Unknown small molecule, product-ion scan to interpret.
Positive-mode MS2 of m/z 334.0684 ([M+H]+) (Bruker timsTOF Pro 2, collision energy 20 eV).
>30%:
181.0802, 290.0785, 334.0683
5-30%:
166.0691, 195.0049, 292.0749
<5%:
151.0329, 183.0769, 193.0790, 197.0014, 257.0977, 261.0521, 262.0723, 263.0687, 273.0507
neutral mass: 333.0606
precursor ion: C15H16N3O2S2+
fragments: 290.0785 C14H16N3S2+; 166.0691 C9H12NS+
formula: C15H15N3O2S2
rdbe: 10
groups: thiophene, thiazole
smiles: O=c1oc(-c2cccs2)nn1Cc1csc(C2CCCC2)n1
